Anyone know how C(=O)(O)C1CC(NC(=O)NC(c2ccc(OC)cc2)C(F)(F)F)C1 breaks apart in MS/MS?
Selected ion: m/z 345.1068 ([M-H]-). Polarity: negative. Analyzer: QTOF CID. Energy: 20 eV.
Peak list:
Strong [> 30 %]: 140.0351 [C6H6NO3-] / 325.1024 [C15H15F2N2O4-] / 345.1077 [C15H16F3N2O4-]
Medium [5–30 %]: 114.0558 [C5H8NO2-] / 275.1047 [C14H15N2O4-]
Weak [≤ 5 %]: 170.0412 / 171.0771 [C7H11N2O3-] / 207.0584 [C7H9F2N2O3-] / 210.0377 [C10H6F2NO2-] / 241.0995 / 285.0893 [C15H13N2O4-]
Ion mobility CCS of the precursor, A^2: 176.9
